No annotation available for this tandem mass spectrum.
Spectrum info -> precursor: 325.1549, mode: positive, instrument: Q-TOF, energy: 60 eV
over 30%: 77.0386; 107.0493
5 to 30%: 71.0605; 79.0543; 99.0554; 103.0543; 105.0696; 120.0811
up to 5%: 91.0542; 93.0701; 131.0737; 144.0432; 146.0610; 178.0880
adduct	[M+H]+
formula	C19H20N2O3
smiles	Cc1ccccc1C1C(=O)NCCN1C(=O)Cc1cccc(O)c1
